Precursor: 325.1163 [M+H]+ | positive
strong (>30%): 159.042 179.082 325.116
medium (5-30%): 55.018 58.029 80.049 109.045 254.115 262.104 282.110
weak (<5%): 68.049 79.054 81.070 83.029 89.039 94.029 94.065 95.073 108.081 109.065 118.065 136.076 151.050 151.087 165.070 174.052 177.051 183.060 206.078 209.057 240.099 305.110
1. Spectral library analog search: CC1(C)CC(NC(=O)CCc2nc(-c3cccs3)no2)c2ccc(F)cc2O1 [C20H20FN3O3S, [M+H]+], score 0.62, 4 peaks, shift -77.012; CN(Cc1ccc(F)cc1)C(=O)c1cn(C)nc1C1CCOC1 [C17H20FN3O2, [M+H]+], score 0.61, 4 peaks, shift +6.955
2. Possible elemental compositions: C11H21FN4O2S2 (+0.1 ppm), C16H15F3N2O2 (+1.4 ppm), C13H16F4N2O3 (-2.1 ppm); 33 CHNOPSFCl formulas within 5 ppm
3. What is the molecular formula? C16H15F3N2O2
4. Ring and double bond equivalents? 9
5. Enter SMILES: CN1C(=O)NC(c2cccc(C(F)(F)F)c2)C2=C1CCCC2=O
6. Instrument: Orbitrap ID-X, MSn scans merged into one pseudo-MS2
7. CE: NCE 20/40/45/60 merged
